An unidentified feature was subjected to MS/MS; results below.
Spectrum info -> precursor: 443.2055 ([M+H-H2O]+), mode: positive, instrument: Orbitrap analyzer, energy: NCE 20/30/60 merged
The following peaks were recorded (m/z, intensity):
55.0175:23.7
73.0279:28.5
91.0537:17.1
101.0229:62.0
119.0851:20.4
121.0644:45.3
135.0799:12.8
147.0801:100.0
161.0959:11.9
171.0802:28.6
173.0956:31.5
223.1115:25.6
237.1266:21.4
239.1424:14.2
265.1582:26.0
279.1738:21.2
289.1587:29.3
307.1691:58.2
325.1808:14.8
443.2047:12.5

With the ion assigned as [M+H-H2O]+, the free molecule has mass 443.2055 + 17.0033 = 460.2088.
5 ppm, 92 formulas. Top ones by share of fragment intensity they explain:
C26H33FO4S +0.9 ppm, 97%
C18H29FN6O7 +1.3 ppm, 92%
C25H32O8 -2.0 ppm, 97%
Tie-break: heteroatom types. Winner C25H32O8 (-2.0 ppm, RDBE 10); runner-up C26H33FO4S needs more element kinds.
Candidate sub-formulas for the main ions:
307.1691 C21H23O2+, loss of C4H8O5
289.1587 C21H21O+, loss of C4H10O6
265.1582 C19H21O+, loss of C6H10O6
173.0956 C12H13O+, loss of C13H18O6
171.0802 C12H11O+, loss of C13H20O6
147.0801 C10H11O+, loss of C15H20O6
121.0644 C8H9O+, loss of C17H22O6
101.0229 C4H5O3+, loss of C21H26O4
73.0279 C3H5O2+, loss of C22H26O5
Explained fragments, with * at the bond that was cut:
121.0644 *CC1=CC(=O)C=CC1(*)C
101.0229 *C(=O)CCC(=O)O
73.0279 *CCC(=O)O
What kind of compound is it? Steroids and steroid derivatives / Pregnane steroids
Compound: Prednisolone hemisuccinate. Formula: C25H32O8. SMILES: C12CCC(O)(C(=O)COC(=O)CCC(=O)O)C1(C)CC(O)C1C2CCC2=CC(=O)C=CC21C.
